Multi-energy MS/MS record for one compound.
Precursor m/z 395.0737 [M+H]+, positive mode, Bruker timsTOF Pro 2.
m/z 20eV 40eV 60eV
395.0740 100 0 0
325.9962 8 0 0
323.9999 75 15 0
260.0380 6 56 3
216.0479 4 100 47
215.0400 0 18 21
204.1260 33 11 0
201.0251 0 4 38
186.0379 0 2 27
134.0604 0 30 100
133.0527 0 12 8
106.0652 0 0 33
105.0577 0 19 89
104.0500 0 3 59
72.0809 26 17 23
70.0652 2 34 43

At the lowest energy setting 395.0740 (C17H19N2O5S2+) is the base peak; at the highest, 134.0604 (C8H8NO+) is.
FRAGMENTS	323.9999 C13H10NO5S2+, 204.1260 C12H16N2O+, 134.0604 C8H8NO+, 133.0527 C8H7NO+, 106.0652 C7H8N+, 105.0577 C7H7N+, 104.0500 C7H6N+, 72.0809 C4H10N+
FORMULA	C17H18N2O5S2
SMILES	Cc1cccc(C(=O)N2CCCC2)c1NS(=O)(=O)c1csc(C(=O)O)c1
